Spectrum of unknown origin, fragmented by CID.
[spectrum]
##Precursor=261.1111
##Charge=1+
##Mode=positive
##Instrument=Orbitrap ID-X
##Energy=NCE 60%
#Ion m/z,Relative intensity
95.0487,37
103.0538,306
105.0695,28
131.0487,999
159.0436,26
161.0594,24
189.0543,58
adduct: [M+H]+
formula: C15H16O4
class: Phenylpropanoids and polyketides > Coumarins and derivatives
groups: ketone; methoxy; benzene ring
smiles: COc1ccc2ccc(=O)oc2c1CC(=O)C(C)C
name: Isomeranzin
